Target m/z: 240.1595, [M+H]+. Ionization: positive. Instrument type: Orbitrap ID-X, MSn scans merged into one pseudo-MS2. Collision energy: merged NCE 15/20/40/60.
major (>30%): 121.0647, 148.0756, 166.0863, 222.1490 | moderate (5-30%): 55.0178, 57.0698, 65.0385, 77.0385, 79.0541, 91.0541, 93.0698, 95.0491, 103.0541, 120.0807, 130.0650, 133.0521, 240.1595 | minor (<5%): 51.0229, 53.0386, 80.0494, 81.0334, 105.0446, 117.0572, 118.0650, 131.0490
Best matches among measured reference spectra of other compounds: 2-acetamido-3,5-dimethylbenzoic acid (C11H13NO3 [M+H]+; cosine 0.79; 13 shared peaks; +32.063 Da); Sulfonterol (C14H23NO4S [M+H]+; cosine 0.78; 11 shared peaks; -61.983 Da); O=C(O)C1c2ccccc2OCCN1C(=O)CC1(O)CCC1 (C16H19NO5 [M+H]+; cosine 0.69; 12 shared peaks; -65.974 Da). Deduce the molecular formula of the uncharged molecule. C13H21NO3. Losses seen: H2O (water) to 222.1490. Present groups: phenol; alcohol; secondary amine; benzene ring. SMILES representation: CC(C)(C)NCC(O)c1ccc(O)c(CO)c1. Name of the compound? Salbutamol.
